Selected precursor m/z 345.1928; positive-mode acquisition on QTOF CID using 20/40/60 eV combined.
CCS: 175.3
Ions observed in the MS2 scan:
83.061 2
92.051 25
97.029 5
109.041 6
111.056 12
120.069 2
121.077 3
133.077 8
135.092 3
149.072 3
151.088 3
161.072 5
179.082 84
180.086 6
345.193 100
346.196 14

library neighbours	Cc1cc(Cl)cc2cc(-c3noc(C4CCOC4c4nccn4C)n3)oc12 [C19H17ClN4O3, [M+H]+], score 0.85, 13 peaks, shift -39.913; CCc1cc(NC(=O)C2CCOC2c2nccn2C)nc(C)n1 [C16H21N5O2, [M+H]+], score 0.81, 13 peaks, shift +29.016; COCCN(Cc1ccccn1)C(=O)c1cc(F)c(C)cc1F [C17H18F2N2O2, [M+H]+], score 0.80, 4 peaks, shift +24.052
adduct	[M+H]+
candidate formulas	C13H27F3N4OS (-0.7 ppm), C18H24N4O3 (+2.0 ppm), C15H31ClF2N2S (-2.7 ppm), C18H32O2S2 (+3.3 ppm), C17H28O7 (+5.9 ppm); 43 CHNOPSFCl formulas within 10 ppm
formula	C18H24N4O3
rdbe	9
smiles	n1(C)ccnc1C1OCCC1C(=O)N(CCOC)Cc1cccnc1
